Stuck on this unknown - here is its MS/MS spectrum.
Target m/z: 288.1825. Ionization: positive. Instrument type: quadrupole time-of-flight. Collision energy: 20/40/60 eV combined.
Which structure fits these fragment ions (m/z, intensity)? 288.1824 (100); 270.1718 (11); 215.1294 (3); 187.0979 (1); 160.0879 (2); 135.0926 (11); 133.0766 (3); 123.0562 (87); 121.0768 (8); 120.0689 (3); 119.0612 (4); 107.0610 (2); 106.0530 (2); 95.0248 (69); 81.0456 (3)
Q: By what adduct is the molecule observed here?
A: [M+H]+
Q: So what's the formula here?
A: C15H21N5O
Q: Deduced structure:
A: CCn1cc(C(=O)N(C)CC2CCn3ccnc3C2)cn1
